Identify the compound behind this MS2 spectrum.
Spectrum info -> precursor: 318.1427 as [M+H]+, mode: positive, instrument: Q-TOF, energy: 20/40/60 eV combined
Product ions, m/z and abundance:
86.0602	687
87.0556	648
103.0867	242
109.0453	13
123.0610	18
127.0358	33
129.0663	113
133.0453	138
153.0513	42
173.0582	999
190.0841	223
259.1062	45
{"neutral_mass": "317.1351", "precursor_ion": "C14H19F3N3O2+", "fragments": "190.0841 C9H11F3N+; 173.0582 C9H8F3+; 103.0867 C4H11N2O+; 87.0556 C3H7N2O+; 86.0602 C4H8NO+", "formula": "C14H18F3N3O2", "rdbe": "6", "groups": "amide; urea; benzene ring; trifluoromethyl", "smiles": "CC(=O)NCCNC(=O)NCc1ccc(C(F)(F)F)cc1C", "name": "N-{2-[({[2-methyl-4-(trifluoromethyl)phenyl]methyl}carbamoyl)amino]ethyl}acetamide"}
